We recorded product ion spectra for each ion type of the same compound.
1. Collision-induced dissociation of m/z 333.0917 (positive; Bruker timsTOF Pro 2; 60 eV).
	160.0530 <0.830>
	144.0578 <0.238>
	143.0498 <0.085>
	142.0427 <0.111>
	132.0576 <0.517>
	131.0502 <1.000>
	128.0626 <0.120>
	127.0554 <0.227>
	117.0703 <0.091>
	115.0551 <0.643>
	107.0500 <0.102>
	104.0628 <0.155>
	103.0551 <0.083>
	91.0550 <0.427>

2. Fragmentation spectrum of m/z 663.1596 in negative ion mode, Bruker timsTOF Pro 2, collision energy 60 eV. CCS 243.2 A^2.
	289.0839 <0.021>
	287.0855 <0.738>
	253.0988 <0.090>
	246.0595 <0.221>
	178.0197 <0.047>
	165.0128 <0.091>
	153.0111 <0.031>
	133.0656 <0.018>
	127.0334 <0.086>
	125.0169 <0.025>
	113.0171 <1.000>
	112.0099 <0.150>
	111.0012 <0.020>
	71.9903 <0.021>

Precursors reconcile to 332.0844 from 333.0917 as [M+H]+, 332.0834 from 663.1596 as [2M-H]-.
Formula: C16H16N2O4S
Fragments: from the [M+H]+ precursor, 160.0530 C10H8O2+, 132.0576 C9H8O+, 131.0502 C9H7O+, 115.0551 C9H7+, 91.0550 C7H7+
Smiles: C(=O)(O)c1csc(CNC(=O)C2CC2c2ccccc2OC)n1
Name: 2-({[2-(2-methoxyphenyl)cyclopropyl]formamido}methyl)-1,3-thiazole-4-carboxylic acid
